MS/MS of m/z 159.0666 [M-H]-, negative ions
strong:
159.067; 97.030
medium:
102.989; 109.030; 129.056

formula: C7H12O4
neutral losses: CH2O (formaldehyde) to 129.056
smiles: COC(C(=O)O)C1CCOC1
instrument: Orbitrap ID-X
collision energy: 30% (normalized)
